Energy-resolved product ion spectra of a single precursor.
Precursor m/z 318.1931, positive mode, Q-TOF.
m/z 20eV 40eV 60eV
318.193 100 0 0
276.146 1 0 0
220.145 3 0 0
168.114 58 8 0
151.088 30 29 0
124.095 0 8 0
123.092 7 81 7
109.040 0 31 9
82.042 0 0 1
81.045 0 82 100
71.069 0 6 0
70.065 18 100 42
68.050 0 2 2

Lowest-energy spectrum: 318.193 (C16H24N5O2+) on top. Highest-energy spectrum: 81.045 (C4H5N2+) on top.
- Identify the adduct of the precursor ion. [M+H]+
- Give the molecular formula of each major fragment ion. 168.114 C8H14N3O+, 151.088 C8H11N2O+, 123.092 C7H11N2+, 109.040 C5H5N2O+, 81.045 C4H5N2+, 70.065 C4H8N+
- So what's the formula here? C16H23N5O2
- Structure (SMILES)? CCc1nc(C2CCCN2C(=O)Cc2ccn(C(C)C)n2)no1
